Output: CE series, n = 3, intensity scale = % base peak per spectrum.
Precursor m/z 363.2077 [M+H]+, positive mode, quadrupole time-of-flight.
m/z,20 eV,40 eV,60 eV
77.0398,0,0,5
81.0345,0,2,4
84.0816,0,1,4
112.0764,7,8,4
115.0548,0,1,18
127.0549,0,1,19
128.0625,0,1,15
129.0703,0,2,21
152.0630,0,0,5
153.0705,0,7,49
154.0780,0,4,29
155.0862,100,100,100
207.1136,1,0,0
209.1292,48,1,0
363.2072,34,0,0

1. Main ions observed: 209.1292 C11H17N2O2+, 155.0862 C12H11+, 154.0780 C12H10+, 153.0705 C12H9+, 129.0703 C10H9+, 128.0625 C10H8+, 127.0549 C10H7+
2. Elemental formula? C23H26N2O2
3. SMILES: CC(c1cccc2ccccc12)N1CCC(C(=O)NCc2ccco2)CC1
